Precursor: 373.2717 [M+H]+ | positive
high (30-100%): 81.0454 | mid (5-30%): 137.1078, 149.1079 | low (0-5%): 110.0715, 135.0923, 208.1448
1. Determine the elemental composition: C20H32N6O
2. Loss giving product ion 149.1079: C11H20N4O
3. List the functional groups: lactam, secondary amine, pyrazole
4. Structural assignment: c1(C)c(C2C(CNCc3cnn(CC(C)C)c3)CC(=O)N2C)c(C)nn1C
5. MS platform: Bruker timsTOF Pro 2
6. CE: 60 eV
7. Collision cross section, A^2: 196.6
